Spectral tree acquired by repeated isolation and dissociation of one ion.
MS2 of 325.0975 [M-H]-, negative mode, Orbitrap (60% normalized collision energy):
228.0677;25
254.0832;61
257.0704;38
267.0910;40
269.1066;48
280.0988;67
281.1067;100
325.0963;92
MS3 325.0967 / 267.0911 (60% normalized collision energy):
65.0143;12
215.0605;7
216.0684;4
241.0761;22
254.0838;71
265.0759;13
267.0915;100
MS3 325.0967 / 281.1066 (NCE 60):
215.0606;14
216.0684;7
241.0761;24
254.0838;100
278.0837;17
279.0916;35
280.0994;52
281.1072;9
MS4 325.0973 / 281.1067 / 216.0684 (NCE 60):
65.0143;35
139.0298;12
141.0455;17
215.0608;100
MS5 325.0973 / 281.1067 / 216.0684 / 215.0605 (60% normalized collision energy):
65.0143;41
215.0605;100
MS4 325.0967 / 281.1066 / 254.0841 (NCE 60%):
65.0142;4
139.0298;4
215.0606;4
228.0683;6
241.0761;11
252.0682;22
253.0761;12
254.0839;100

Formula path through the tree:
C21H13N2O2-, minus C2H2O2 gives C19H11N2-
C21H13N2O2-, minus CO2 gives C20H13N2-, minus C5H5 gives C15H8N2-, minus H gives C15H7N2-
C21H13N2O2-, minus CO2 gives C20H13N2-, minus C2H3 gives C18H10N2-
Q: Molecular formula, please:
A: C21H14N2O2
Q: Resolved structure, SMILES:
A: N#Cc1c[nH]c2ccc(-c3ccc(-c4c(O)cccc4O)cc3)cc12
